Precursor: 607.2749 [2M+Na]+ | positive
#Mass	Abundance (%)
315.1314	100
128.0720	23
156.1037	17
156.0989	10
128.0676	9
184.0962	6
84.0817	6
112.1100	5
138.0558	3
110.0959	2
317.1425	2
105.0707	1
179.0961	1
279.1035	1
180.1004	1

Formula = C15H20N2O4
Fragments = 315.1314 C15H20N2NaO4+, 156.1037 C8H14NO2+, 128.0720 C6H10NO2+
Smiles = CCOC(=O)C1CCCN(C(=O)c2cc(C3CC3)on2)C1
Name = ethyl 1-(5-cyclopropyl-1,2-oxazole-3-carbonyl)piperidine-3-carboxylate
Instrument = Bruker timsTOF Pro 2
Collision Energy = 60 eV
Ccs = 243.5
